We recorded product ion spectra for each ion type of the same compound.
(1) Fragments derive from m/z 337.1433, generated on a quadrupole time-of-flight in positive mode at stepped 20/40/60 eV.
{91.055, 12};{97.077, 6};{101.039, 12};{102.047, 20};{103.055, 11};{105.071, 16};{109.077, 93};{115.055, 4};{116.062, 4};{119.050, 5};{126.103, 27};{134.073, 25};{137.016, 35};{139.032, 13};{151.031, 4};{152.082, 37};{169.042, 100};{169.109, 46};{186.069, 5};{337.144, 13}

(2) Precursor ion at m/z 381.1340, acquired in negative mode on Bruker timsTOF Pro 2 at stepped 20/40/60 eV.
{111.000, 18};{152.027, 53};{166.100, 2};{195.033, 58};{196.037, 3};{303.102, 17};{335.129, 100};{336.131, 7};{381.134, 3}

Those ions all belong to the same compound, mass 336.1360 from 337.1433 as [M+H]+, 336.1358 from 381.1340 as [M+HCOO]-.
1. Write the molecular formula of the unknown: C16H21ClN4O2
2. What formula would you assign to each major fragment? from the [M+HCOO]- precursor, 335.129 C16H20ClN4O2-; 303.102 C15H16ClN4O-; 195.033 C9H8ClN2O-; 152.027 C8H7ClN-; 111.000 C6H4Cl-
3. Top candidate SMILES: COCC(NC(=O)NCCc1ccnn1C)c1ccc(Cl)cc1
